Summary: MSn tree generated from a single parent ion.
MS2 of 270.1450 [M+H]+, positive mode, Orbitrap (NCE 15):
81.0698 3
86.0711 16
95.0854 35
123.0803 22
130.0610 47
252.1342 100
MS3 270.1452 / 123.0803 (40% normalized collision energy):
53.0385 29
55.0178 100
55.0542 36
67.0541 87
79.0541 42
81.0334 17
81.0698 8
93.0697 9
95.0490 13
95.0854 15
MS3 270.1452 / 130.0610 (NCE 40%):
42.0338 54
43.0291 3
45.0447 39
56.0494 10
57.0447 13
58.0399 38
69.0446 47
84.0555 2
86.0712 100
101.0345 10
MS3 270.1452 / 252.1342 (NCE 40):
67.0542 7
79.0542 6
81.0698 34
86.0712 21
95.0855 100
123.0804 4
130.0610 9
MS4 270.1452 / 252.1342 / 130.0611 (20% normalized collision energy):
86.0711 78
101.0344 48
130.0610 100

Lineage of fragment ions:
C12H20N3O4+, minus C4H9N3O3 gives C8H11O+
C12H20N3O4+, minus C8H12O2 gives C4H8N3O2+
C12H20N3O4+, minus H2O gives C12H18N3O3+, minus C8H10O gives C4H8N3O2+
Formula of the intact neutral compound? C12H19N3O4
Enter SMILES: O=C(CC1(O)CCCCC1)NCCc1nc(=O)o[nH]1
